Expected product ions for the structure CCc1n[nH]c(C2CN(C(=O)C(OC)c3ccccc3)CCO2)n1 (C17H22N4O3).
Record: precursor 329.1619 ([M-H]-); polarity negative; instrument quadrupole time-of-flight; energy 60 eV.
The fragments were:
peak;m/z;Intensity
1;95.048;34
2;107.049;20
3;109.064;82
4;110.072;61
5;122.072;53
6;124.052;87
7;134.059;7
8;135.068;100
9;136.075;75
10;151.098;56
11;163.099;4
12;181.110;37
CCS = 179.7
